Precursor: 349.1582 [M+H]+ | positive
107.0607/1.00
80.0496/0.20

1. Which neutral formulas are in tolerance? C18H24N2O3S (+0.5 ppm), C16H26F2N2S2 (+1.1 ppm), C23H21FO2 (-4.7 ppm); 37 CHNOPSFCl formulas within 5 ppm
2. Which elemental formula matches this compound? C18H24N2O3S
3. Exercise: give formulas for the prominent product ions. 107.0607 C6H7N2+; 80.0496 C5H6N+
4. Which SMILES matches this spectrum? CCOc1cc(C)c(S(=O)(=O)NCc2ccncc2)cc1C(C)C
5. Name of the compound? 4-ethoxy-5-isopropyl-2-methyl-N-(4-pyridinylmethyl)benzenesulfonamide
6. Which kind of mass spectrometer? Orbitrap ID-X
7. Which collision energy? 60% (normalized)
